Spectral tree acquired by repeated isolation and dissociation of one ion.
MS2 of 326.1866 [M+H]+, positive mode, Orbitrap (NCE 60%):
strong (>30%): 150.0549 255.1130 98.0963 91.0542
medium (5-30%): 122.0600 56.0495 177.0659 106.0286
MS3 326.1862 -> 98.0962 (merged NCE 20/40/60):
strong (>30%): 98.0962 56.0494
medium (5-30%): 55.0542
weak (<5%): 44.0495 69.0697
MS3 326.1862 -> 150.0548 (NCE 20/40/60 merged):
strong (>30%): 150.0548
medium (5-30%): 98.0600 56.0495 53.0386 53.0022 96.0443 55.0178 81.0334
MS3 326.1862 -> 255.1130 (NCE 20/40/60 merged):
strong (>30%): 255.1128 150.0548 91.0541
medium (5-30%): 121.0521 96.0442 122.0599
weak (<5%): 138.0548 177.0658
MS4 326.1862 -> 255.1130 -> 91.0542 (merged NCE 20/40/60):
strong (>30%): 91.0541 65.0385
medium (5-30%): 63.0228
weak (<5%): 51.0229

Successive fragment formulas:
C19H24N3O2+ -(C13H12N2O2)-> C6H12N+
C19H24N3O2+ -(C11H16N2)-> C8H8NO2+
C19H24N3O2+ -(C4H9N)-> C15H15N2O2+ -(C8H8N2O2)-> C7H7+
- Which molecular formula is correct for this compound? C19H23N3O2
- Annotated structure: O=C(NCc1ccccc1)c1ccc(=O)n(CCN2CCCC2)c1
- Compound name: N-BENZYL-6-OXO-1-[2-(PYRROLIDIN-1-YL)ETHYL]-1,6-DIHYDROPYRIDINE-3-CARBOXAMIDE
